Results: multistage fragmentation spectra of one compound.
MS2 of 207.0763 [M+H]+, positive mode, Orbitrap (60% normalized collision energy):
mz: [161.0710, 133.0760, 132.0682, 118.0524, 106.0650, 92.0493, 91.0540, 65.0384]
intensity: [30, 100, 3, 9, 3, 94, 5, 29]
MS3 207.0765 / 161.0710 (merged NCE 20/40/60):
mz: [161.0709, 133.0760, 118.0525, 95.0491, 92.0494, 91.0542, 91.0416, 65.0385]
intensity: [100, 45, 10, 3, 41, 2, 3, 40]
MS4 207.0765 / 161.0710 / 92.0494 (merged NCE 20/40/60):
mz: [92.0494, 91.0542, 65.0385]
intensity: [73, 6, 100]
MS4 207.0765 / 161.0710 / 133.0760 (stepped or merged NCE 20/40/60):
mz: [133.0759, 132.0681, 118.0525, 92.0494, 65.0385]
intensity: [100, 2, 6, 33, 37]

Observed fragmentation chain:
C10H11N2O3+, minus CH2O2 gives C9H9N2O+, minus CO gives C8H9N2+
1. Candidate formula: C10H10N2O3
2. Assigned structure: Cn1c(=O)n(CC(=O)O)c2ccccc21
